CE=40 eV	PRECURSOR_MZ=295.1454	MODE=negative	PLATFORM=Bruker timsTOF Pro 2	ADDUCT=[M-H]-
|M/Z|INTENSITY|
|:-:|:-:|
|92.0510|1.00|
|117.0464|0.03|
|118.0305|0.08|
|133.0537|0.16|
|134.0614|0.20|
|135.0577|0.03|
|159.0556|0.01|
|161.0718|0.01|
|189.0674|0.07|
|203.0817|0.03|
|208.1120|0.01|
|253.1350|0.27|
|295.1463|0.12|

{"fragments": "253.1350 C16H17N2O-, 134.0614 C8H8NO-, 92.0510 C6H6N-", "neutral_losses": "C2H2O (ketene) to 253.1350", "formula": "C18H20N2O2", "rdbe": "10", "smiles": "CC(=O)Nc1ccc(C(=O)NCCCc2ccccc2)cc1", "name": "4-acetamido-N-(3-phenylpropyl)benzamide"}
